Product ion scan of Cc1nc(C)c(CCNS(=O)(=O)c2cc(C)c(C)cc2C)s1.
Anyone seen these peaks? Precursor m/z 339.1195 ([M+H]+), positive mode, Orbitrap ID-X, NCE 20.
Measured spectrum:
DOMINANT: 339.1193 [C16H23N2O2S2+] | INTERMEDIATE: 140.0527 [C7H10NS+] | MINOR: 137.0960,147.0915,183.0474 [C9H11O2S+]
